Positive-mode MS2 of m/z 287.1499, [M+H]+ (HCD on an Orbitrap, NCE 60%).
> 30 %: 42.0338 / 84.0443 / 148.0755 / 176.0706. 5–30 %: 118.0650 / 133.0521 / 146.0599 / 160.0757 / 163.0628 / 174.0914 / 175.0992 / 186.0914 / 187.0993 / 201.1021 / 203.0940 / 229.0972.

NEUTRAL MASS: 286.1430
CANDIDATE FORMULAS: C11H23FO7 (-0.6 ppm), C15H18N4O2 (-1.2 ppm), C8H15FN10O (+4.2 ppm), C12H24F2O3S (+4.2 ppm), C9H24Cl2N6 (-4.6 ppm); 13 CHNOPSFCl formulas within 5 ppm
FORMULA: C15H18N4O2
FRAGMENTS: 176.0706 C10H10NO2+, 148.0755 C9H10NO+, 42.0338 C2H4N+
SMILES: COc1ccc2c(c1)CCCCN2C(=O)c1cn(C)nn1
